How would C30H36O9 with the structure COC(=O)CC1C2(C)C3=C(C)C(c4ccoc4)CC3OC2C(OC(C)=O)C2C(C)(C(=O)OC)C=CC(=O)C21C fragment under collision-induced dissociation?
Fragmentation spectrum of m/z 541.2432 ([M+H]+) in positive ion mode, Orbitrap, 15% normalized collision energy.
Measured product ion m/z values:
> 147.080|63 = C10H11O+
> 173.096|28 = C12H13O+
> 175.075|8 = C11H11O2+
> 247.133|20 = C15H19O3+
> 275.128|12 = C16H19O4+
> 307.154|6 = C17H23O5+
> 371.164|8
> 389.175|25 = C25H25O4+
> 403.191|9 = C26H27O4+
> 417.170|6 = C26H25O5+
> 421.201|16 = C26H29O5+
> 431.185|35 = C27H27O5+
> 449.196|76 = C27H29O6+
> 463.212|24 = C28H31O6+
> 481.222|15 = C28H33O7+
> 509.217|100 = C29H33O8+
